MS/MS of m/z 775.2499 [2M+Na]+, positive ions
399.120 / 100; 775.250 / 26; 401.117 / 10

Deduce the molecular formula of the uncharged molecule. C18H21ClN4O3. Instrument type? Bruker timsTOF Pro 2. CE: 20 eV. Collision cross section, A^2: 273.6.
